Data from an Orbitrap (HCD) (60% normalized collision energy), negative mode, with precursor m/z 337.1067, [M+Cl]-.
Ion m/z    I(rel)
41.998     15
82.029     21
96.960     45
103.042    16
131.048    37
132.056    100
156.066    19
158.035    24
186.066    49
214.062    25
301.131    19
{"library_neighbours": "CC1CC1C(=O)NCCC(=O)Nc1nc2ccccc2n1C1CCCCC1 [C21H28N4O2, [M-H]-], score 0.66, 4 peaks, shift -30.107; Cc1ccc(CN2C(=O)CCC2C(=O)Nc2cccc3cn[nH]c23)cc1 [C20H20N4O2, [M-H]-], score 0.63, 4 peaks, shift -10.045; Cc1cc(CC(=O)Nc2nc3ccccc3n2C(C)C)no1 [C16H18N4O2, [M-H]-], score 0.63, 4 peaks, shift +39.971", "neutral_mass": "302.1379", "formula": "C15H18N4O3", "fragments": "186.066 C10H8N3O-, 132.056 C7H6N3-, 131.048 C7H5N3-", "rdbe": "9", "groups": "amide, lactam, methoxy, benzene ring, pyrazole", "smiles": "COCCN1CC(C(=O)Nc2ccc3[nH]ncc3c2)CC1=O"}
